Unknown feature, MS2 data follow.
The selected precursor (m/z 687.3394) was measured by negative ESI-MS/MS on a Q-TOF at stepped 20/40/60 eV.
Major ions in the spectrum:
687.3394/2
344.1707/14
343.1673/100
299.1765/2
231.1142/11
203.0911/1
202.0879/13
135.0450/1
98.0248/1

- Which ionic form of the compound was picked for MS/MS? [2M-H]-
- Elemental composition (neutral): C19H24N2O4
- In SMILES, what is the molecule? O=C(NCCc1ccc(C(=O)O)cc1)C1CC(=O)N(C2CCCC2)C1
- What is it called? 4-{2-[(1-cyclopentyl-5-oxopyrrolidin-3-yl)formamido]ethyl}benzoic acid
